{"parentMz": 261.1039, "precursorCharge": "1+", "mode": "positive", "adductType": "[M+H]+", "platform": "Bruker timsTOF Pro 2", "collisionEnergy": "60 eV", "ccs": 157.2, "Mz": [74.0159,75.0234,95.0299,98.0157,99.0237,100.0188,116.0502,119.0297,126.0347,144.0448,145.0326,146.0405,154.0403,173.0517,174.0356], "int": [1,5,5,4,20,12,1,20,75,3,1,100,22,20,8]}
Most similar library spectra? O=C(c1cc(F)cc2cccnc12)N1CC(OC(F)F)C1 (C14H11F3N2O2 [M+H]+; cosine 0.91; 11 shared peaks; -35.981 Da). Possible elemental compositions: C6H15ClF2N6O (+0.9 ppm), C8H19Cl2FN4 (-1.8 ppm), C14H13FN2O2 (+2.0 ppm), C6H18ClFN6S (-7.7 ppm), C9H19F2O4P (-8.8 ppm); 23 CHNOPSFCl formulas within 10 ppm. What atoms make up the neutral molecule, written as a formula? C14H13FN2O2. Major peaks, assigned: 174.0356 C10H5FNO+; 173.0517 C10H6FN2+; 146.0405 C9H5FN+. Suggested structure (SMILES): O=C(NC1CCOC1)c1cc(F)cc2cccnc12.
